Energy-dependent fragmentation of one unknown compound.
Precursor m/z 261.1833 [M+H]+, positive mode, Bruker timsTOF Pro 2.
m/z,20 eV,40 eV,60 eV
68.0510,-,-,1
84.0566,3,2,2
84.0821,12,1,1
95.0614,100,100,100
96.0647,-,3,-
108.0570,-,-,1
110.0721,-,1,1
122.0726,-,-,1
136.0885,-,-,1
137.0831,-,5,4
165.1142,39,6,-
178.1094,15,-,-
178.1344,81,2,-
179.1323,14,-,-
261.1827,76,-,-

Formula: C13H20N6
Smiles: Cc1nc(C2CCCCN2Cc2ccnn2C)n[nH]1
